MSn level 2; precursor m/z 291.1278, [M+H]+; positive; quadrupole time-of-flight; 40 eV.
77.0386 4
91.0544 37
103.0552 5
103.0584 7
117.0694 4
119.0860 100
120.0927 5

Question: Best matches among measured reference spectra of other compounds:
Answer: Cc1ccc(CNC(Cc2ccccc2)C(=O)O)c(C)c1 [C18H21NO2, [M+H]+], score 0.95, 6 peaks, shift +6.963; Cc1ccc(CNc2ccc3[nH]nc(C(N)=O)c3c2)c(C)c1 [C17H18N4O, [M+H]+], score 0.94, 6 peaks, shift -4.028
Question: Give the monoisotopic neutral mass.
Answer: 290.1201
Question: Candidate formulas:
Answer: C14H18N4OS (+1.3 ppm), C12H23N2O2PS (-4.4 ppm), C13H22O5S (+6.0 ppm); 29 CHNOPSFCl formulas within 10 ppm
Question: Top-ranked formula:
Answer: C14H18N4OS
Question: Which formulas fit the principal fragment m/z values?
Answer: 119.0860 C9H11+, 117.0694 C9H9+, 103.0552 C8H7+, 91.0544 C7H7+, 77.0386 C6H5+
Question: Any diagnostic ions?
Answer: 91.0544 = benzyl/tropylium; 77.0386 = phenyl
Question: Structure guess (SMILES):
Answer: c1cc(C)cc(CSc2nnc(C)n2CC(N)=O)c1C
Question: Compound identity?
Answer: 2-(3-{[(2,5-dimethylphenyl)methyl]sulfanyl}-5-methyl-4H-1,2,4-triazol-4-yl)acetamide
